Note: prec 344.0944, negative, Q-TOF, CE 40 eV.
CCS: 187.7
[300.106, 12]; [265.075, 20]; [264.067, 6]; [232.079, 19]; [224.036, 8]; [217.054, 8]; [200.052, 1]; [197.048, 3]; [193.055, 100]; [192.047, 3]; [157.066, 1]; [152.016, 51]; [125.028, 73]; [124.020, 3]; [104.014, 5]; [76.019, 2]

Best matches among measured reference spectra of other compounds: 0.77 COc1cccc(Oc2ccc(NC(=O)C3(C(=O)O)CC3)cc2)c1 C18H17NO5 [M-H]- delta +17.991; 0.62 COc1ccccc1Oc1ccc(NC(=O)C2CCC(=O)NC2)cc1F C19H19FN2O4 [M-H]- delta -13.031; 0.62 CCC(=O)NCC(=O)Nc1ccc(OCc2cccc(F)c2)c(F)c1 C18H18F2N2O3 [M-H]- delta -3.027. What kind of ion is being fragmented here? [M-H]-. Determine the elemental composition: C18H16FNO5. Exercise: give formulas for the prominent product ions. 300.106 C17H15FNO3-, 232.079 C13H11FNO2-, 193.055 C10H8FNO2-, 152.016 C7H3FNO2-, 125.028 C6H4FNO-. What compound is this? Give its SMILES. COc1ccccc1Oc1ccc(NC(=O)C2(C(=O)O)CC2)cc1F. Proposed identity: 1-{[3-fluoro-4-(2-methoxyphenoxy)phenyl]carbamoyl}cyclopropane-1-carboxylic acid.
